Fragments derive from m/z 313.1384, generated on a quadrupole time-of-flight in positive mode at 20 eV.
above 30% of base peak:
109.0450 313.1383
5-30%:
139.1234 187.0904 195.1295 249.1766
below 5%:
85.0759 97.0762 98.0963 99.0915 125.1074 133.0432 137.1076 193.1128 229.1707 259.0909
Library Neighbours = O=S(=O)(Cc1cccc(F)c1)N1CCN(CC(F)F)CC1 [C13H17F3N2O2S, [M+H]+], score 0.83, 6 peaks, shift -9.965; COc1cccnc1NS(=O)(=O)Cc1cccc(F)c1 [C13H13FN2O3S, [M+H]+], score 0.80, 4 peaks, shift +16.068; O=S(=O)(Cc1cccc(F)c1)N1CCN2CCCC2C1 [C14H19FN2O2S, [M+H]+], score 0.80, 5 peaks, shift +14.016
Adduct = [M+H]+
Neutral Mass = 312.1308
Formula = C15H21FN2O2S
Fragments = 259.0909 C11H16FN2O2S+, 187.0904 C8H15N2OS+, 139.1234 C8H15N2+, 137.1076 C8H13N2+, 109.0450 C7H6F+
Diagnostic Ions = 109.0450 = fluorobenzyl
Smiles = O=S(=O)(Cc1ccccc1F)N1CCN(CC2CC2)CC1
Name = 1-(cyclopropylmethyl)-4-[(2-fluorophenyl)methanesulfonyl]piperazine
